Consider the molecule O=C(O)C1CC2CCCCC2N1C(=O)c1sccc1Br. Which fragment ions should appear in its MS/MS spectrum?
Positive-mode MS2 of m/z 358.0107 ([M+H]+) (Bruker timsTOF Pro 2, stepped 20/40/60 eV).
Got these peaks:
s [above 30% of base peak]: 188.9008
m [5-30%]: 312.0058, 124.1126, 358.0117, 81.9879
w [below 5%]: 160.9057, 205.9268, 168.1025
